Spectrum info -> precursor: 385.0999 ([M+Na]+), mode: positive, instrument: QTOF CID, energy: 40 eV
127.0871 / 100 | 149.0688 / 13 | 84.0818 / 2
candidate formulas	C18H19FN2O3S (+1.8 ppm), C15H26ClF3S2 (-2.7 ppm), C12H22Cl2F2N4O2 (+5.2 ppm), C9H23ClN6O5S (-8.9 ppm); 118 CHNOPSFCl formulas within 10 ppm
formula	C18H19FN2O3S
rdbe	10
smiles	Cc1cc(C(=O)NCCCN2CCOC2=O)sc1-c1ccc(F)cc1
